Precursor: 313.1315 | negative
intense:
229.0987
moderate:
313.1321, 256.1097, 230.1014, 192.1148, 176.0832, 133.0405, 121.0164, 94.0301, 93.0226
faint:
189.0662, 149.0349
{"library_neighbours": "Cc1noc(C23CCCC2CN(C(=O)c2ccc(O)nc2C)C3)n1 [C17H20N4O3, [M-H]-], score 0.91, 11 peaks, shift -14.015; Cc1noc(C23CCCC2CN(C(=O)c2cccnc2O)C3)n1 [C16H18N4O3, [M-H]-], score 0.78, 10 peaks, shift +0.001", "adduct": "[M-H]-", "neutral_mass": "314.1379", "candidate_formulas": "C8H20ClFN8O2 (+1.9 ppm), C16H18N4O3 (+2.8 ppm), C8H23ClN8OS (-5.2 ppm), C11H19ClN8O (+5.5 ppm), C11H24FN2O5P (-6.1 ppm); 41 CHNOPSFCl formulas within 10 ppm", "formula": "C16H18N4O3", "smiles": "Cc1noc(C23CCCC2CN(C(=O)c2ccc(O)nc2)C3)n1", "instrument": "Bruker timsTOF Pro 2", "collision_energy": "40 eV", "ccs": "182.3"}
